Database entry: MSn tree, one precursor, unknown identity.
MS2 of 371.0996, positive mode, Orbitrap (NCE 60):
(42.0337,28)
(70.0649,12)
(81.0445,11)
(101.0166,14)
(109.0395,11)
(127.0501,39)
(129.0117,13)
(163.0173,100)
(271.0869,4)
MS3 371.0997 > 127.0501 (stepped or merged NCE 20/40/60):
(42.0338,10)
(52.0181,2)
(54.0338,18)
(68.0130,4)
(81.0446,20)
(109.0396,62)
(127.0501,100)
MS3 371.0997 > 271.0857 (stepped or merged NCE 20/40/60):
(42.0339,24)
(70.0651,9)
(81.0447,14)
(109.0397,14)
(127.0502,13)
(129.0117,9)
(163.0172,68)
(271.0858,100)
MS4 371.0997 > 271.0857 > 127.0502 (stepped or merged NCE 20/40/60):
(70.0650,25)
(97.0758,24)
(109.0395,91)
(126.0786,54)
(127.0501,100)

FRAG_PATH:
C12H18F3N4O4S+ -(C2H3F3O)-> C10H15N4O3S+
ADDUCT	[M+H]+
FORMULA	C12H17F3N4O4S
SMILES	Cn1cnc(S(=O)(=O)N2CCCN(C(=O)OCC(F)(F)F)CC2)c1
